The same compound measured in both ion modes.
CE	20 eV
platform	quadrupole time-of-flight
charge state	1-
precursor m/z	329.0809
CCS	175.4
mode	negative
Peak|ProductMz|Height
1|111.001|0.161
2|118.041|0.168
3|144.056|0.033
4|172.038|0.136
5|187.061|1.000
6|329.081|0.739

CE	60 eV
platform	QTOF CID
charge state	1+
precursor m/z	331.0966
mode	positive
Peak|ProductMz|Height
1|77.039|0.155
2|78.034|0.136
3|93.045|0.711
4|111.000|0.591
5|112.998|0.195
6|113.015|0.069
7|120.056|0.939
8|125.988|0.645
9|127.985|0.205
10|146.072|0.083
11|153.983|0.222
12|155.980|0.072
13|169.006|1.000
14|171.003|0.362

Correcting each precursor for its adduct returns 330.0882 from 329.0809 as [M-H]-, 330.0893 from 331.0966 as [M+H]+.
{"formula": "C16H15ClN4O2", "fragments": "from the [M-H]- precursor, 187.061 C9H7N4O-; 144.056 C8H6N3-; 118.041 C6H4N3-; 111.001 C6H4Cl-", "smiles": "COc1ccc(Cl)cc1C(=O)NC(C)c1nnc2ccccn12", "name": "5-chloro-2-methoxy-N-(1-{[1,2,4]triazolo[4,3-a]pyridin-3-yl}ethyl)benzamide"}
